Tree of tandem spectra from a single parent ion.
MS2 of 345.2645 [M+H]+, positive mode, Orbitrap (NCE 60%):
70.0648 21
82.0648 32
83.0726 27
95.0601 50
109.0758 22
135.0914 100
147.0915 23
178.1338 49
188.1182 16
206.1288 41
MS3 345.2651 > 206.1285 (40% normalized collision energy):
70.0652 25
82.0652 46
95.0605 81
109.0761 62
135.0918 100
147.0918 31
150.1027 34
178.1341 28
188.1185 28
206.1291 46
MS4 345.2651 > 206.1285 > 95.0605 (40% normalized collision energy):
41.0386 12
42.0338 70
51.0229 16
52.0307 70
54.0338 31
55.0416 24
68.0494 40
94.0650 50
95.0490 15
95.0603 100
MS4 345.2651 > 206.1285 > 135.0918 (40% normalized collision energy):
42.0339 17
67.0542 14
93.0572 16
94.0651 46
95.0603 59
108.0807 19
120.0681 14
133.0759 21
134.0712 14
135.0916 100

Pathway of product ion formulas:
C20H33N4O+ -(C9H17N)-> C11H16N3O+ -(C6H9NO)-> C5H7N2+
C20H33N4O+ -(C9H17N)-> C11H16N3O+ -(C3H5NO)-> C8H11N2+
Formula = C20H32N4O
Smiles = CN1CCC(C(=O)NCC2CCC3(CC2)CC3)C(c2ccnn2C)C1
